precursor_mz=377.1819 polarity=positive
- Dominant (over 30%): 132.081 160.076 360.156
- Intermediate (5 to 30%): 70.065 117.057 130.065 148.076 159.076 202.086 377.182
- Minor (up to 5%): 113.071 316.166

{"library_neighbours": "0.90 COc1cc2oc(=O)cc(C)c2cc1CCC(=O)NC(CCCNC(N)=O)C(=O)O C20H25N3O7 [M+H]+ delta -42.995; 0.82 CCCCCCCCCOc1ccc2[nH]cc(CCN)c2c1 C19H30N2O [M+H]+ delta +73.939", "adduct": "[M+H]+", "candidate_formulas": "C18H24N4O5 (-0.1 ppm), C18H30ClFN2OS (-1.4 ppm), C13H24F4N4O4 (+3.3 ppm), C15H31ClF2N2O2S (-4.4 ppm), C18H27ClF2N2O2 (+4.5 ppm); 42 CHNOPSFCl formulas within 5 ppm", "formula": "C18H24N4O5", "class": "Organic acids and derivatives > Carboxylic acids and derivatives > Amino acids, peptides, and analogues", "smiles": "COc1cccc2ccn(CCC(=O)NC(CCCNC(N)=O)C(=O)O)c12", "instrument": "Orbitrap ID-X", "collision_energy": "NCE 15/20/60 merged"}
